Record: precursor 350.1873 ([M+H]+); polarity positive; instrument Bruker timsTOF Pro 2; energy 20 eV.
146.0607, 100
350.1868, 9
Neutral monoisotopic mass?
349.1790
Possible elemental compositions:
C15H28ClF4NO (+1.3 ppm), C21H23N3O2 (+2.9 ppm), C13H27N5O4S (+4.7 ppm); 38 CHNOPSFCl formulas within 10 ppm
Which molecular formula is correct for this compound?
C21H23N3O2
Please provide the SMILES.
COc1ccc(CNC2CCN(C(=O)Cc3ccccc3)C2)cc1C#N
